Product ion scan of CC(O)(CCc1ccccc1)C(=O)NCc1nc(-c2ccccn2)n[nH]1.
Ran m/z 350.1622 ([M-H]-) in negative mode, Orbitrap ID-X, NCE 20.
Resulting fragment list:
174.0780:21 192.1025:4 202.0728:4 350.1624:100
